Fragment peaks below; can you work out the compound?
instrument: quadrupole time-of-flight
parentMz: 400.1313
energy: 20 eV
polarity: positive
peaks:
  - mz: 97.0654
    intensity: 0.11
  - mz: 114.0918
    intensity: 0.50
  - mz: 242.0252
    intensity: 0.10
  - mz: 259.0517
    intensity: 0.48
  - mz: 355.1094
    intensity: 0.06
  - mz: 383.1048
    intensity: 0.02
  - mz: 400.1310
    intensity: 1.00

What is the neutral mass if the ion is [M+H]+? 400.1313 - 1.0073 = 399.1240 Da.
Taking C18H20F3N3O2S from the 153 candidates at 10 ppm (+3.0 ppm error, RDBE 9).
Interpretation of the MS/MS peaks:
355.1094 C17H18F3N2OS+, loss of formamide (or NH3 + CO) (CH3NO)
259.0517 C11H10F3N2S+, loss of C7H11NO2
242.0252 C11H7F3NS+, loss of C7H14N2O2
114.0918 C6H12NO+, loss of C12H9F3N2OS
97.0654 C6H9O+, loss of C12H12F3N3OS
The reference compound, NC(C(=O)NCc1csc(-c2ccc(C(F)(F)F)cc2)n1)C1CCCCO1, has the formula C18H20F3N3O2S.
